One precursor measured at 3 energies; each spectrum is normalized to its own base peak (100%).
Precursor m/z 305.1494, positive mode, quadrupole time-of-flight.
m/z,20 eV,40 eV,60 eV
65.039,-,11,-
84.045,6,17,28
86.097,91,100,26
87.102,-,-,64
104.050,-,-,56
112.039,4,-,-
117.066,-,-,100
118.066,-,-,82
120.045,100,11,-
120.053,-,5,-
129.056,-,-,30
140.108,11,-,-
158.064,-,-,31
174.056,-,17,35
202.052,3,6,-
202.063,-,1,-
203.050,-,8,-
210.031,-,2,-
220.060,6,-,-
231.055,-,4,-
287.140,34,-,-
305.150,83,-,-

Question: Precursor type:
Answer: [M+H]+
Question: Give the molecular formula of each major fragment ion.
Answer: 287.140 C16H19N2O3+, 174.056 C10H8NO2+, 140.108 C8H14NO+, 120.045 C7H6NO+, 118.066 C8H8N+, 104.050 C7H6N+, 86.097 C5H12N+, 84.045 C4H6NO+
Question: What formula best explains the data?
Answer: C16H20N2O4
Question: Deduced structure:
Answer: O=C(O)c1cccc(NC(=O)C2CC(=O)N(CC(C)C)C2)c1
Question: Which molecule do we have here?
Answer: 3-[1-(2-methylpropyl)-5-oxopyrrolidine-3-amido]benzoic acid
